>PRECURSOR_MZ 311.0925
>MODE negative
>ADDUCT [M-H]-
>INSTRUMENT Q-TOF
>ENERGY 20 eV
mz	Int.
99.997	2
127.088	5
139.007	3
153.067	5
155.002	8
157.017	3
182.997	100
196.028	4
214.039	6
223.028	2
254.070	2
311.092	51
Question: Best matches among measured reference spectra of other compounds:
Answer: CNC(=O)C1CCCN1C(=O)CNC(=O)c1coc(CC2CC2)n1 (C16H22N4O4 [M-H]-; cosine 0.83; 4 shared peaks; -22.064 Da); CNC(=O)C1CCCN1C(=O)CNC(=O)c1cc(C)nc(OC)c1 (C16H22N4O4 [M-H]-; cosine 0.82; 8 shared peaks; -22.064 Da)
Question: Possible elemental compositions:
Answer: C18H16O5 (0.0 ppm), C13H17ClN4O3 (+2.8 ppm), C12H22Cl2N2O3 (-3.1 ppm), C11H19ClF2N4S (+3.4 ppm); 55 CHNOPSFCl formulas within 10 ppm
Question: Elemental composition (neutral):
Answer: C13H17ClN4O3
Question: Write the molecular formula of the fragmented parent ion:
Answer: C13H16ClN4O3-
Question: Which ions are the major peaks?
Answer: 214.039 C8H9ClN3O2-; 196.028 C8H7ClN3O-; 182.997 C7H4ClN2O2-; 155.002 C6H4ClN2O-; 153.067 C7H9N2O2-; 127.088 C6H11N2O-
Question: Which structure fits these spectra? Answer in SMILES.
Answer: CNC(=O)C1CCCN1C(=O)CNC(=O)c1cc(Cl)c[nH]1
